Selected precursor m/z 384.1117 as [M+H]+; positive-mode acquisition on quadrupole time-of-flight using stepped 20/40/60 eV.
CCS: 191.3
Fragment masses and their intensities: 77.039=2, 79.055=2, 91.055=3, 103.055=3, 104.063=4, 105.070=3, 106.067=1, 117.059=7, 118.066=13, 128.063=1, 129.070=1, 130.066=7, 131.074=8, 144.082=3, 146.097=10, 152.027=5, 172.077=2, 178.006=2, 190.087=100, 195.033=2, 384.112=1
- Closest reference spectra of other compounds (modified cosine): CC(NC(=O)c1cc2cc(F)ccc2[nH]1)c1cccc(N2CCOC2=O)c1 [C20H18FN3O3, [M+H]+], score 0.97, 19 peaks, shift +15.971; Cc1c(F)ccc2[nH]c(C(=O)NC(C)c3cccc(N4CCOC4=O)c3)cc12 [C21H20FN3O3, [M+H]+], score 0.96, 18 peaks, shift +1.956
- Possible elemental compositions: C12H20Cl2FN7O2 (+1.2 ppm), C20H18ClN3O3 (+2.0 ppm), C16H22ClF3NO2P (+4.0 ppm), C16H16F3N5OS (+4.3 ppm), C9H24Cl2FN7O2S (-7.6 ppm); 139 CHNOPSFCl formulas within 10 ppm
- Molecular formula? C20H18ClN3O3
- Elemental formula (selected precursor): C20H19ClN3O3+
- Ring/double-bond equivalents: 13
- Top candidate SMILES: CC(NC(=O)c1cc2cc(Cl)ccc2[nH]1)c1cccc(N2CCOC2=O)c1
- Which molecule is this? 5-chloro-N-{1-[3-(2-oxo-1,3-oxazolidin-3-yl)phenyl]ethyl}-1H-indole-2-carboxamide
